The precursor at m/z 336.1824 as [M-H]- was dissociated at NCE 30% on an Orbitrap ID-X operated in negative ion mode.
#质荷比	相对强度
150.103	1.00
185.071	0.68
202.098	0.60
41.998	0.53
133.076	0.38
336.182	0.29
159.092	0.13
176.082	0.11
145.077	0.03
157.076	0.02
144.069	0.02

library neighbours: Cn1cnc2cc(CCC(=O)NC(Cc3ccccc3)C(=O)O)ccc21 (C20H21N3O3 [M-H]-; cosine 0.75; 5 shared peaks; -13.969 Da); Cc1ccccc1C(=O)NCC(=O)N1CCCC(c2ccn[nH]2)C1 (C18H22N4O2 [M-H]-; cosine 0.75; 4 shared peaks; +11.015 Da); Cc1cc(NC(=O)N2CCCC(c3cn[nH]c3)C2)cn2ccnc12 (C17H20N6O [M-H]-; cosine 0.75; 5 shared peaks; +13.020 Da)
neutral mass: 337.1903
candidate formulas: C11H27N7O3S (+0.2 ppm), C19H23N5O (-1.7 ppm), C18H27NO5 (+2.2 ppm), C16H29F2NO2S (+2.9 ppm); 11 CHNOPSFCl formulas within 5 ppm
formula: C19H23N5O
fragments: 202.098 C11H12N3O-; 185.071 C11H9N2O-; 150.103 C8H12N3-
rdbe: 11
smiles: CCc1nc2ccccc2n1CC(=O)N1CCCCC1c1ncc[nH]1
